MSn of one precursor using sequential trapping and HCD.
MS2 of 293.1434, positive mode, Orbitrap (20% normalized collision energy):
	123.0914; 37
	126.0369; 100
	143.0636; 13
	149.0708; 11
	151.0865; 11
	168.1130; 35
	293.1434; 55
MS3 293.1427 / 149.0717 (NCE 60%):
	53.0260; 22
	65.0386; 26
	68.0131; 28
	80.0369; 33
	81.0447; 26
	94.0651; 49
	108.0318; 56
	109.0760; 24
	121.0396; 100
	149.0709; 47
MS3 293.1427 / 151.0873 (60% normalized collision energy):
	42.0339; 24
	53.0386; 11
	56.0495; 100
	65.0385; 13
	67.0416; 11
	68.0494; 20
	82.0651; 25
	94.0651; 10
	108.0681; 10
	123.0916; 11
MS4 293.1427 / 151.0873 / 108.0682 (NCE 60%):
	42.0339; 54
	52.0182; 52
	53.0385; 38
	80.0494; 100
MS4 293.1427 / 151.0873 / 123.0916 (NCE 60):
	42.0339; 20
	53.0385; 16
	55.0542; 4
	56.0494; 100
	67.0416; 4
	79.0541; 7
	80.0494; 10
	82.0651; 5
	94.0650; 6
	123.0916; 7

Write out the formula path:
C14H21N4OS+, minus C6H12N2S gives C8H9N2O+
C14H21N4OS+, minus C6H10N2S gives C8H11N2O+, minus C2H3O gives C6H8N2+
C14H21N4OS+, minus C6H10N2S gives C8H11N2O+, minus CO gives C7H11N2+
State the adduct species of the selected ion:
[M+H]+
Based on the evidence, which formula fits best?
C14H20N4OS
Write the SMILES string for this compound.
O=C(Cc1c(C)nn(C)c1C)NC(C)c1nc(C)cs1
